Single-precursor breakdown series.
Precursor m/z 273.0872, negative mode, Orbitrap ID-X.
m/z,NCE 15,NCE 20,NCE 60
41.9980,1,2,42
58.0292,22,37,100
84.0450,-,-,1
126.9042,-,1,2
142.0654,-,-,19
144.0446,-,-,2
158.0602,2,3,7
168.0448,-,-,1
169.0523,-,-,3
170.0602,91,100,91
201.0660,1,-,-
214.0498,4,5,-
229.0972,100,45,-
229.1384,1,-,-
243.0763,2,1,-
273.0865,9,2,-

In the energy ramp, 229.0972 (C13H13N2O2-) starts as the base peak and 58.0292 (C2H4NO-) ends as it.
Q: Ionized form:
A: [M-H]-
Q: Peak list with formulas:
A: 229.0972 C13H13N2O2-, 170.0602 C11H8NO-, 142.0654 C10H8N-, 58.0292 C2H4NO-, 41.9980 CNO-
Q: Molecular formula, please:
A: C14H14N2O4
Q: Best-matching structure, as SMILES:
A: CC(=O)NC(Cc1cc(=O)[nH]c2ccccc12)C(=O)O
